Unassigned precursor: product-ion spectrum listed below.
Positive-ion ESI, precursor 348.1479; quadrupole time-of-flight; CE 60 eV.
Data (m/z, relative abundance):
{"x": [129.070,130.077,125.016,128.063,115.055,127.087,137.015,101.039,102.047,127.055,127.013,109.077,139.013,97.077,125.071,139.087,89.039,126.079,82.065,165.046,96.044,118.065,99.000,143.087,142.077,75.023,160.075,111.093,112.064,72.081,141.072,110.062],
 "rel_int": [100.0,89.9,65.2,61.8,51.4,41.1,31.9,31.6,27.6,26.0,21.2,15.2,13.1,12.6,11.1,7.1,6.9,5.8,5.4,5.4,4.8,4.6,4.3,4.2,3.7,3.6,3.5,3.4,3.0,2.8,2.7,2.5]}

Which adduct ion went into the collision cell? [M+H]+. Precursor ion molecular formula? C18H23ClN3O2+. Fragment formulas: 130.077 C10H10+, 129.070 C10H9+, 128.063 C10H8+, 125.016 C7H6Cl+, 115.055 C9H7+. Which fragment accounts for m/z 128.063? C10H8+. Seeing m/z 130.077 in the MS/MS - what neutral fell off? C8H13ClN3O2. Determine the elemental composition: C18H22ClN3O2. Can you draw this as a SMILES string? Cc1nn(C)c(C)c1OCC(=O)NCC1(c2ccccc2Cl)CC1. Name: N-{[1-(2-chlorophenyl)cyclopropyl]methyl}-2-[(1,3,5-trimethyl-1H-pyrazol-4-yl)oxy]acetamide.
